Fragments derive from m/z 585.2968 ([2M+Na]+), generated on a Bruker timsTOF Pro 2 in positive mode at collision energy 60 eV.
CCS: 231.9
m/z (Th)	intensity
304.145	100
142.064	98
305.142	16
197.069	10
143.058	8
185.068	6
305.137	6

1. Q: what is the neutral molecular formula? C14H20FN3O2
2. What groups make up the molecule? alcohol, urea, pyridine, pyrrolidine
3. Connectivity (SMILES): CC(CNC(=O)N1CC(F)CC1CO)c1ccccn1
4. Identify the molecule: 4-fluoro-2-(hydroxymethyl)-N-[2-(pyridin-2-yl)propyl]pyrrolidine-1-carboxamide
